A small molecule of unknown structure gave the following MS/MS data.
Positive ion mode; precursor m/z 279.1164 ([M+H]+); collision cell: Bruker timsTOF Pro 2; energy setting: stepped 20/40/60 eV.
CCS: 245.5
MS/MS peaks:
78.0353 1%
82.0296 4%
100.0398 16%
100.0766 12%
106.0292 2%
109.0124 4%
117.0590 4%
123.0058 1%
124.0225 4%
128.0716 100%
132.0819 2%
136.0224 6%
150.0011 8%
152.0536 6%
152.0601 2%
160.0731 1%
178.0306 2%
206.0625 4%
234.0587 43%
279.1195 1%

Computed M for [M+H]+: 279.1164 - 1.0073 = 278.1091
Of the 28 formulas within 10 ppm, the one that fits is C14H18N2O2S (+0.8 ppm, RDBE 7).
Breaking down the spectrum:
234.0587 C12H12NO2S+, loss of dimethylamine or ethylamine (C2H7N)
152.0536 C8H10NS+, loss of C6H9NO2
150.0011 C7H4NOS+, loss of C7H15NO
136.0224 C7H6NS+, loss of C7H13NO2
128.0716 C6H10NO2+, loss of C8H9NS
100.0766 C5H10NO+, loss of C9H9NOS
100.0398 C4H6NO2+, loss of C10H13NS
Substructure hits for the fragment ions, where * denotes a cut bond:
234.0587 *C(=O)CCC(=O)N1CCSc2ccccc21
152.0536 *N1CCSc2ccccc21
128.0716 *C(=O)CCC(=O)NCC
100.0766 *CCC(=O)NCC
The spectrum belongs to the C14H18N2O2S compound CCNC(=O)CCC(=O)N1CCSc2ccccc21.
